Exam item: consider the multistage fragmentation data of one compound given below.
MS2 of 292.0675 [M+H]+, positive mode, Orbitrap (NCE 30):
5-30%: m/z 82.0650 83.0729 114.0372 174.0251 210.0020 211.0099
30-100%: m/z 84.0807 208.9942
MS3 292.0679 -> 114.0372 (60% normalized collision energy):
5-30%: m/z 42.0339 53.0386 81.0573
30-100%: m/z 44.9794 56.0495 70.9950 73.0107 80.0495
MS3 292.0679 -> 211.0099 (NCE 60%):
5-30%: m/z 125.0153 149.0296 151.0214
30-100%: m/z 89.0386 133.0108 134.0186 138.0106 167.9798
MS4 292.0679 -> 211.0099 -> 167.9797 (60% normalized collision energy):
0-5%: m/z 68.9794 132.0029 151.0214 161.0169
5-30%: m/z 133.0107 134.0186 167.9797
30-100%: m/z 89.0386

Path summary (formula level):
C14H15ClN3S+ -(C5H7N)-> C9H8ClN2S+ -(CH3N2)-> C8H5ClS+
{"formula": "C14H14ClN3S", "smiles": "Clc1ccc(-c2csc(NN=C3CCCC3)n2)cc1", "name": "CPTH2"}
